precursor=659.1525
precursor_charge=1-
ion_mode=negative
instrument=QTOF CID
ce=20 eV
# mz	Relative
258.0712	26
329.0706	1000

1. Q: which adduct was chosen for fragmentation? [2M-H]-
2. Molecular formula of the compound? C15H14N4O3S
3. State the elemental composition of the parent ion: C30H27N8O6S2-
4. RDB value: 11
5. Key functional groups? amide, imide, urea, benzene ring, thiazole
6. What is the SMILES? Cc1csc(-c2cccc(NC(=O)CC3NC(=O)NC3=O)c2)n1
